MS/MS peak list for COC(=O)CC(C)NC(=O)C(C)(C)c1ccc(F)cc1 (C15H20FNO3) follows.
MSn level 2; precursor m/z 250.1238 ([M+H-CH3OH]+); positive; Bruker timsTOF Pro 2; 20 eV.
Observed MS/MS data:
strong (>30%): 137.0766 [C9H10F+]
medium (5-30%): 182.0981 [C10H13FNO+] 208.1140 [C12H15FNO+]
weak (<5%): 86.0602 [C4H8NO+] 109.0456 [C7H6F+] 250.1239 [C14H17FNO2+]
CCS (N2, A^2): 154.2
